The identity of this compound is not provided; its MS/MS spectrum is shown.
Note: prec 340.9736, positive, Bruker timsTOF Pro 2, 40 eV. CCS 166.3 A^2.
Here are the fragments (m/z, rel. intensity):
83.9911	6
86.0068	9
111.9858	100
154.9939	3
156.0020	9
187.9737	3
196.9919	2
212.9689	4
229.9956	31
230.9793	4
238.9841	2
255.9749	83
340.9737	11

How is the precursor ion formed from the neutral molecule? [M+H]+. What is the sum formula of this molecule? C12H6ClFN4OS2. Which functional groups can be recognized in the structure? amide, benzene ring, thiazole, aryl fluoride, aryl chloride. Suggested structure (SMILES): c1scnc1C(=O)Nc1nnc(-c2c(F)cccc2Cl)s1.
